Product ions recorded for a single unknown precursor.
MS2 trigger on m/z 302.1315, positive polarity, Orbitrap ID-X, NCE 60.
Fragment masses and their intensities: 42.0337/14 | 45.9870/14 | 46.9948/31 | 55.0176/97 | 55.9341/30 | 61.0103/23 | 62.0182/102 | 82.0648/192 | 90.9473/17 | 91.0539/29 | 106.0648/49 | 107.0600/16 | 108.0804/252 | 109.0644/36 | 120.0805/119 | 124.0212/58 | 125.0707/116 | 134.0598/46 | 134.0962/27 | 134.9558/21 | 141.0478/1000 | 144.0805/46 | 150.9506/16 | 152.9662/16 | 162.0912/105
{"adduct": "[M+H]+", "formula": "C16H19N3OS", "smiles": "Cc1cccc(NC(=O)CCSc2nc(C)cc(C)n2)c1"}
